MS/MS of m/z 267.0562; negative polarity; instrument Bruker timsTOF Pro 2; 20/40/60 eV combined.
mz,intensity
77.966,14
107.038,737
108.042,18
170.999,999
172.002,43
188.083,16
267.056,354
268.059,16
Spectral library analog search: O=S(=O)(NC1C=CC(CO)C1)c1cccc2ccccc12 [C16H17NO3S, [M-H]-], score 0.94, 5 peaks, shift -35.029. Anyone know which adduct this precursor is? [M-H]-. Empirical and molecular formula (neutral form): C10H12N4O3S. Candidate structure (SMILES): Cn1ncnc1COc1ccc(S(N)(=O)=O)cc1.
